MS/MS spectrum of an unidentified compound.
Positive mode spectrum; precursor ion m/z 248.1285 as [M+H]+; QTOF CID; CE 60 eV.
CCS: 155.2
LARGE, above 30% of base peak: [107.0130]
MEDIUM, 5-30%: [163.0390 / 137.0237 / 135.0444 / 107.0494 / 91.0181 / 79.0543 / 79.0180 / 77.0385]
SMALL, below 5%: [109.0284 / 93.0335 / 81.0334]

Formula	C14H17NO3
Groups	amide, benzene ring
Smiles	CC1(C)CCN1C(=O)c1cccc2c1OCCO2
Name	1-(2,3-dihydro-1,4-benzodioxine-5-carbonyl)-2,2-dimethylazetidine
